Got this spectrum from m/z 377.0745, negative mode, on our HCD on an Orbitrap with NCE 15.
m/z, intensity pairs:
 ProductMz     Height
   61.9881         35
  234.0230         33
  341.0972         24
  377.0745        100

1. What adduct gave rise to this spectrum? [M+Cl]-
2. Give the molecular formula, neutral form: C18H18N2O3S
3. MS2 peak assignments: 341.0972 C18H17N2O3S-, 234.0230 C11H8NO3S-
4. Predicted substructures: alcohol, urea, benzene ring, furan, thiophene
5. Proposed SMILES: o1cccc1-c1ccc(C(O)CNC(=O)Nc2ccccc2C)s1
